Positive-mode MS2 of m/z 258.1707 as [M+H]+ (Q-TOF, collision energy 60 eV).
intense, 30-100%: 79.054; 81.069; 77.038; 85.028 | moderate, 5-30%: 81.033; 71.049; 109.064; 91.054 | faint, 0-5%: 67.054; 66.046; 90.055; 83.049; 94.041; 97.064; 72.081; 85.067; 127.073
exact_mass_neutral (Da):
257.1627
Precursor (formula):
C13H24NO4+
Peak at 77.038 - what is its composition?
C6H5+
Give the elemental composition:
C13H23NO4
Ring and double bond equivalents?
3
Detected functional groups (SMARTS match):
ester; amide; methoxy
Structure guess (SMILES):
COC(=O)CN(C(=O)CCC1CCCO1)C(C)C
